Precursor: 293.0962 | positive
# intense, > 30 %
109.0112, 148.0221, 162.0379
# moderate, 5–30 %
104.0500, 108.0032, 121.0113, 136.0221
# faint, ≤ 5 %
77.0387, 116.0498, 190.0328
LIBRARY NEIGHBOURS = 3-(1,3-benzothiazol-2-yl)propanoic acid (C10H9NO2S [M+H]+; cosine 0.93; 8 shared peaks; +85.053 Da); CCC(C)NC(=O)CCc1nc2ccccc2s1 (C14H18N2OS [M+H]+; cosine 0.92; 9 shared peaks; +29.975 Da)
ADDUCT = [M+H]+
FORMULA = C14H16N2O3S
FRAGMENTS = 162.0379 C9H8NS+; 148.0221 C8H6NS+; 136.0221 C7H6NS+
RDBE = 8
SMILES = O=C(O)CCCNC(=O)CCc1nc2ccccc2s1
INSTRUMENT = Bruker timsTOF Pro 2
COLLISION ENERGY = 60 eV
CCS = 167.4
